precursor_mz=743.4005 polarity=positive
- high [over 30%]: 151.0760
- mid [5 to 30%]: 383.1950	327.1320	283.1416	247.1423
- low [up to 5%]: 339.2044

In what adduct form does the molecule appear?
[2M+Na]+
Suggest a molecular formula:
C20H28N2O4
Formula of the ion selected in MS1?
C40H56N4NaO8+
Major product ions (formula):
383.1950 C20H28N2NaO4+; 327.1320 C16H20N2NaO4+; 283.1416 C15H20N2NaO2+; 247.1423 C12H20N2NaO2+; 151.0760 C9H11O2+
Unsaturation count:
8
What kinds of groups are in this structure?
ester, methoxy, benzene ring, pyrazole
Give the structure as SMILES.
COc1ccc(COC(=O)c2cc(C(C)C)n(C(C)(C)C)n2)cc1OC
What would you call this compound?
(3,4-dimethoxyphenyl)methyl 1-tert-butyl-5-(propan-2-yl)-1H-pyrazole-3-carboxylate
Instrument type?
Bruker timsTOF Pro 2
CE:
60 eV
CCS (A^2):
277.0
